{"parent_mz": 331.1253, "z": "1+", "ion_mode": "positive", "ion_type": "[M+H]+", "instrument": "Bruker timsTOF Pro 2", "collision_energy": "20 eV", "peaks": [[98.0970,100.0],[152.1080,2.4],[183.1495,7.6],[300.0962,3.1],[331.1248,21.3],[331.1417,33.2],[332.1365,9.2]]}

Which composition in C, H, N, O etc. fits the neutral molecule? C15H23ClN2O2S. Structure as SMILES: CCN(C1CCCNCC1)S(=O)(=O)c1ccc(C)cc1Cl.
